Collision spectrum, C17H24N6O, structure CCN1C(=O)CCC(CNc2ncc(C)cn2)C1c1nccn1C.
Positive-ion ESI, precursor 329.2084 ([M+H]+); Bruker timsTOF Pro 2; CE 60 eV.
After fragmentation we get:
{"mz_array": [122.072,121.077,135.092,95.061,110.097,133.077,93.046,138.092,163.087,120.069,82.066,83.061,119.061,174.103,107.061,110.061], "intensity_array": [100,70,58,31,25,24,22,19,17,14,13,12,7,6,6,6], "annotation": ["C6H8N3+","C7H9N2+","C8H11N2+","C5H7N2+","C7H12N+","C8H9N2+","C5H5N2+","C8H12NO+","C9H11N2O+","C7H8N2+","C5H8N+","C4H7N2+","C7H7N2+","C10H12N3+","C6H7N2+","C6H8NO+"]}
